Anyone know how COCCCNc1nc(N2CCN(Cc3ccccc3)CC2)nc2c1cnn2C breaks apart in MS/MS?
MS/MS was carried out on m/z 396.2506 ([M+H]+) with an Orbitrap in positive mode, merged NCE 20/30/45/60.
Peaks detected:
strong [> 30 %]: 263.1611 [C12H19N6O+], 396.2510 [C21H30N7O+] | medium [5–30 %]: 91.0540 [C7H7+], 191.1038 [C8H11N6+], 203.1039 [C9H11N6+], 217.1196 [C10H13N6+], 231.1351 [C11H15N6+], 291.1929 [C14H23N6O+] | weak [≤ 5 %]: 177.0882 [C7H9N6+], 205.1195 [C9H13N6+], 237.1456 [C10H17N6O+], 289.1771 [C14H21N6O+]
